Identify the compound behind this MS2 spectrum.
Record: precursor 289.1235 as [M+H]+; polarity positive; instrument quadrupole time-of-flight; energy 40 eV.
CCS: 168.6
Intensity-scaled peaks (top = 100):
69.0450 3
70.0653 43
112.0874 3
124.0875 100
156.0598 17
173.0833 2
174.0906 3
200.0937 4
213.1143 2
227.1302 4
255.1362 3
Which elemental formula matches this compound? C13H16N6S. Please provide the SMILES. CCc1nnc(CSc2nnc(C)c(C)c2C#N)n1C. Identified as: 3-{[(5-ethyl-4-methyl-4H-1,2,4-triazol-3-yl)methyl]sulfanyl}-5,6-dimethylpyridazine-4-carbonitrile.
